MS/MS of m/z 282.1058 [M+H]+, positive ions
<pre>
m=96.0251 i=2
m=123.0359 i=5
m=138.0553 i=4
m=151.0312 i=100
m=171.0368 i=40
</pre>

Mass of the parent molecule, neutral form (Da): 281.0976
Formula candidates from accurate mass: C16H15N3S (-0.5 ppm), C8H19N5O2S2 (+1.8 ppm), C13H13F2N3O2 (+3.3 ppm), C18H16ClN (+5.0 ppm); 24 CHNOPSFCl formulas within 10 ppm
So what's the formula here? C13H13F2N3O2
Predicted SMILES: CCCc1cc(C(=O)Nc2ccc(C(F)F)nc2)no1
Which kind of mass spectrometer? Bruker timsTOF Pro 2
Collision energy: 40 eV
